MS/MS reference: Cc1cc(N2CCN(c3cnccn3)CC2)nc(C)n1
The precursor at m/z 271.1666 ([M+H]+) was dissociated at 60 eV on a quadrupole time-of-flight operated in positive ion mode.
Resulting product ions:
S (30-100%): [79.030 [C4H3N2+] 83.061 [C4H7N2+] 108.067 [C6H8N2+] 109.076 [C6H9N2+] 122.081 148.087 [C8H10N3+] 150.103 [C8H12N3+]]
M (5-30%): [68.050 [C4H6N+] 80.050 82.053 [C4H6N2+] 92.050 [C6H6N+] 93.045 [C5H5N2+] 95.061 [C5H7N2+] 107.061 [C6H7N2+] 120.057 [C6H6N3+] 121.076 [C7H9N2+] 123.092 132.056 [C7H6N3+] 133.063 [C7H7N3+] 136.087 [C7H10N3+]]
Ion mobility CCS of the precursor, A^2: 168.4
